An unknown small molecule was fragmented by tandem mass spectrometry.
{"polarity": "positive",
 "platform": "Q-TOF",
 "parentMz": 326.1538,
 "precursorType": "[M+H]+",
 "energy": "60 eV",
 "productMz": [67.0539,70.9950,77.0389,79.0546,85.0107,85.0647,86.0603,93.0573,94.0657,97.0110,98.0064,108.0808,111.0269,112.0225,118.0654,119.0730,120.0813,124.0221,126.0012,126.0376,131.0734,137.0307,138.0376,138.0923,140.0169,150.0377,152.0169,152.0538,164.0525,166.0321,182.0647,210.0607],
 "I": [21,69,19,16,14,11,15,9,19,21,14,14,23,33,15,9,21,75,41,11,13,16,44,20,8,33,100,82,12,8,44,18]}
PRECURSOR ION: C15H24N3O3S+
FRAGMENTS: 182.0647 C9H12NOS+, 152.0538 C8H10NS+, 152.0169 C7H6NOS+, 138.0376 C7H8NS+, 124.0221 C6H6NS+
FORMULA: C15H23N3O3S
RDBE: 6
SMILES: C1OCCCC1c1nc(C)c(C(=O)N(C)CCC(=O)NC)s1
